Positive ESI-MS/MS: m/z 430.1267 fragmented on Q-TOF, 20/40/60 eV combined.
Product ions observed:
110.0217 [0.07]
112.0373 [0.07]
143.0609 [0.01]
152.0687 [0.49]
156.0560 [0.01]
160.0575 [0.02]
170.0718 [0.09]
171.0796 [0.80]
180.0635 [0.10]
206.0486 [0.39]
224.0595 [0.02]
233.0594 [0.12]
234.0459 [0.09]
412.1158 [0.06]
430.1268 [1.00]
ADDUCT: [M+H]+
NEUTRAL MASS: 429.1179
FORMULA: C18H19ClF3N5O2
RDBE: 10
SMILES: N1(CC(F)(F)F)CCCC(NC(=O)c2nc(-n3nc(C)cc3C)ccc2Cl)C1=O
